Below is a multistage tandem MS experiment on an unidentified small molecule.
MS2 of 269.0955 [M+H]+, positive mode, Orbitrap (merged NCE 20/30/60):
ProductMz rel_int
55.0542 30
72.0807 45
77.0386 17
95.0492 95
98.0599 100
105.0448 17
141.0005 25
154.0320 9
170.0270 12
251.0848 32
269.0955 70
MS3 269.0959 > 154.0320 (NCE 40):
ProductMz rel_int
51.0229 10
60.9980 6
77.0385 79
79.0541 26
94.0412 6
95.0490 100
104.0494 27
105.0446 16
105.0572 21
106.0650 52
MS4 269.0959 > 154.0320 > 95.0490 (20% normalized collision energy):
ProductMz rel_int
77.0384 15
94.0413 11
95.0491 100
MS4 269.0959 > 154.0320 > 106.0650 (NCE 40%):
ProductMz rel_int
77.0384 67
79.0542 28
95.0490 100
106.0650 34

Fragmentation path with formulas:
C12H17N2O3S+ -(C5H9NO2)-> C7H8NOS+ -(CHNS)-> C6H7O+
C12H17N2O3S+ -(C5H9NO2)-> C7H8NOS+ -(OS)-> C7H8N+
{"formula": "C12H16N2O3S", "smiles": "C(NS(=O)(=O)c1ccccc1)C(=O)N1CCCC1"}
